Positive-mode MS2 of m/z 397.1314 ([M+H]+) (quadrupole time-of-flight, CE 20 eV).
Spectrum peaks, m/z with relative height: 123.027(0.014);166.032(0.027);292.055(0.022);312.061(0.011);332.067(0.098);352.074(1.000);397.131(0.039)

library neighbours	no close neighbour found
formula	C18H19F3N4OS
fragments	352.074 C16H13F3N3OS+; 332.067 C16H12F2N3OS+
smiles	CN(C)C(CNC(=O)Cn1c(C(F)(F)F)nc2ccccc21)c1cccs1
